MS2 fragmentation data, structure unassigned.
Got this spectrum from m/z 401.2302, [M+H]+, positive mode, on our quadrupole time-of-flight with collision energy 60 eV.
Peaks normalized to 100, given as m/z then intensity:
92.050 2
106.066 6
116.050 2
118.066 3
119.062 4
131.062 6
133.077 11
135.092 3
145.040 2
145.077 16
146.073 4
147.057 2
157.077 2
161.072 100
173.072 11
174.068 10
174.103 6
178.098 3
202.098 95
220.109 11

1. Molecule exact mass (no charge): 400.2223
2. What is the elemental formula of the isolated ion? C20H29N6O3+
3. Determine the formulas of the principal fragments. 202.098 C11H12N3O+, 173.072 C10H9N2O+, 161.072 C9H9N2O+, 145.077 C9H9N2+, 133.077 C8H9N2+
4. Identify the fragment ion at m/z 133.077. C8H9N2+
5. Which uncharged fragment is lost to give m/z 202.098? C9H17N3O2
6. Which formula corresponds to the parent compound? C20H28N6O3
7. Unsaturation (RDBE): 10
8. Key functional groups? amide; pyrazole
9. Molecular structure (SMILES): CC(=O)NCC1CCn2ncc(C(=O)NC(c3nc(C4CC4)no3)C(C)C)c2C1
